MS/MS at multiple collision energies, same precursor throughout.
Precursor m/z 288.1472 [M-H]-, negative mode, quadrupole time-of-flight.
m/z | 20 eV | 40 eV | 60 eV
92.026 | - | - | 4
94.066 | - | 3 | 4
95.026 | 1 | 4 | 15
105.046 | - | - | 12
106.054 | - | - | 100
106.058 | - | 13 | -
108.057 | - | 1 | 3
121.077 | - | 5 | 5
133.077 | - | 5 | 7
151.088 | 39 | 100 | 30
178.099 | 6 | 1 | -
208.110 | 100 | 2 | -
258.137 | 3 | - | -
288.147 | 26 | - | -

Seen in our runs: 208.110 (C10H14N3O2-) tops the low-energy scan, 106.054 (C6H6N2-) tops the high-energy scan.
{"fragments": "208.110 C10H14N3O2-, 151.088 C8H11N2O-, 106.054 C6H6N2-, 105.046 C6H5N2-, 95.026 C4H3N2O-", "formula": "C14H19N5O2", "name": "(2R,3R)-N-methyl-N-[(1H-pyrazol-3-yl)methyl]-2-(1H-pyrazol-4-yl)oxane-3-carboxamide", "smiles": "CN(Cc1cc[nH]n1)C(=O)C1CCCOC1c1cn[nH]c1"}
